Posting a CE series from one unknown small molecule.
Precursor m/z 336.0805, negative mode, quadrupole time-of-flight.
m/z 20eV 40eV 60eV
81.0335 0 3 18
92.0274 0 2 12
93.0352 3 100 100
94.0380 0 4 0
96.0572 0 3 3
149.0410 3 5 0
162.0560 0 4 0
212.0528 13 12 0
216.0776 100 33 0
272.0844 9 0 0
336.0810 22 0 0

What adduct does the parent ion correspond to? [M-H]-
Which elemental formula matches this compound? C15H13F2N3O4
Annotation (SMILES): O=C(O)Cn1ccc(NC(=O)c2ccc(OC3CC3(F)F)cc2)n1
Chemical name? 2-{3-[4-(2,2-difluorocyclopropoxy)benzamido]-1H-pyrazol-1-yl}acetic acid
